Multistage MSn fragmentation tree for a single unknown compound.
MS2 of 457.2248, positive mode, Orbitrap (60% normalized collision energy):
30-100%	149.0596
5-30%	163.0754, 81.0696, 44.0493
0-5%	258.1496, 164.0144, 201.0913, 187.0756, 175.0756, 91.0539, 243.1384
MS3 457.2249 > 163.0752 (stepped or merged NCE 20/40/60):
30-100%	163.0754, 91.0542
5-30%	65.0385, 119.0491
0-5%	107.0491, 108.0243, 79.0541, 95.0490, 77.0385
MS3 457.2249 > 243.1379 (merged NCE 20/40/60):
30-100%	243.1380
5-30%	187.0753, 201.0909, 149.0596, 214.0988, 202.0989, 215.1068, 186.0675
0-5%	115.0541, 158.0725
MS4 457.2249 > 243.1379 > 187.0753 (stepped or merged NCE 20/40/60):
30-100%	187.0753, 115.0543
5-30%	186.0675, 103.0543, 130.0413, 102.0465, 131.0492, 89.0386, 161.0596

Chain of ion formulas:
C24H30FN4O4+ -(C14H19FN4O2)-> C10H11O2+
C24H30FN4O4+ -(C8H11FN4O2)-> C16H19O2+ -(C4H8)-> C12H11O2+
1. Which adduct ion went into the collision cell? [M+NH4]+
2. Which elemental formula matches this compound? C24H26FN3O4
3. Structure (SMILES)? CC1c2cc3c(cc2C2(CCCC2)CN1C(=O)Nc1ccc(F)c(C(N)=O)c1)OCCO3
